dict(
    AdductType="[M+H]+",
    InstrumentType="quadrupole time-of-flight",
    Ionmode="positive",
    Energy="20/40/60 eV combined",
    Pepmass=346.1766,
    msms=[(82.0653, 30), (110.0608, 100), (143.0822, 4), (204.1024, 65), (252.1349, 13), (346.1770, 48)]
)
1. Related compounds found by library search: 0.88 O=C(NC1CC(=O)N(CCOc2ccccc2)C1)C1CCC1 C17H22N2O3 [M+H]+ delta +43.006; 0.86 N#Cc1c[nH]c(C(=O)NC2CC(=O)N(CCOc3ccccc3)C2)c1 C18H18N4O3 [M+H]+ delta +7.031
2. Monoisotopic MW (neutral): 345.1689
3. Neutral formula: C18H23N3O4
4. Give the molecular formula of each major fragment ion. 252.1349 C12H18N3O3+; 204.1024 C12H14NO2+; 143.0822 C6H11N2O2+; 110.0608 C6H8NO+; 82.0653 C5H8N+
5. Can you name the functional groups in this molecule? amide, lactam, benzene ring
6. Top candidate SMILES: C(=O)(NC1CC(=O)N(CCOc2ccccc2)C1)C1(C)CCNC1=O
